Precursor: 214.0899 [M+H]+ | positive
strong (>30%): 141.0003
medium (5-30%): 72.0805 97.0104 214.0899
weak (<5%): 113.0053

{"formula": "C10H15NO2S", "fragments": "141.0003 C6H5O2S+; 97.0104 C5H5S+; 72.0805 C4H10N+", "neutral_losses": "C4H11N (diethylamine) to 141.0003", "smiles": "CCN(CC)Cc1ccc(C(=O)O)s1", "instrument": "Orbitrap ID-X", "collision_energy": "NCE 20%"}
